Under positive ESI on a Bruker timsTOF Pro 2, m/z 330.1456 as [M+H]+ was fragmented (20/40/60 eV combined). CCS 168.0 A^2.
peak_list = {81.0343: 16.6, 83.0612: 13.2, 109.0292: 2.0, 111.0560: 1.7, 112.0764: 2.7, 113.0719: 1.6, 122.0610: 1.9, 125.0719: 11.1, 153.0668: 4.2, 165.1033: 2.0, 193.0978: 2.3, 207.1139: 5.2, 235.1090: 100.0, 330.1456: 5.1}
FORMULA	C17H19N3O4
FRAGMENTS	235.1090 C12H15N2O3+, 207.1139 C11H15N2O2+, 153.0668 C7H9N2O2+, 125.0719 C6H9N2O+, 83.0612 C4H7N2+, 81.0343 C5H5O+
SMILES	c1(=O)ccccn1Cc1ccc(C(=O)N2CCN(C(C)=O)CC2)o1
